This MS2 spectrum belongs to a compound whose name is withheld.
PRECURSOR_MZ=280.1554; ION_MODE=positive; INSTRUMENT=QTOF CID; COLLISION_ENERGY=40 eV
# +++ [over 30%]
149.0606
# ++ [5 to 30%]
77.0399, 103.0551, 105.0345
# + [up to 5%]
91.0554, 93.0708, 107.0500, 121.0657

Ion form [M+H]+; neutral M computed as 280.1554 - 1.0073 = 279.1481.
Got 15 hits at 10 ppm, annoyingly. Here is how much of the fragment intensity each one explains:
C15H21NO4 +3.8 ppm, 96%
C13H18FN5O -5.1 ppm, 24%
C15H22ClN3 -7.5 ppm, 15%
C8H18FN7O3 +9.3 ppm, 83%
C15H21NO4 was retained as the molecular formula: +3.8 ppm, RDBE 6, best fragment agreement.
Breaking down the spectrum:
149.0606 C9H9O2+, loss of C6H13NO2
121.0657 C8H9O+, loss of C7H13NO3
105.0345 C7H5O+, loss of C8H17NO3
103.0551 C8H7+, loss of C7H15NO4
93.0708 C7H9+, loss of C8H13NO4
91.0554 C7H7+, loss of C8H15NO4; benzyl/tropylium
77.0399 C6H5+, loss of C9H17NO4; phenyl
These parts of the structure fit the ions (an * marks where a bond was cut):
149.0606 *Cc1cccc2c1OCCO2
Everything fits COC1CC(CO)N(Cc2cccc3c2OCCO3)C1, a C15H21NO4 molecule.
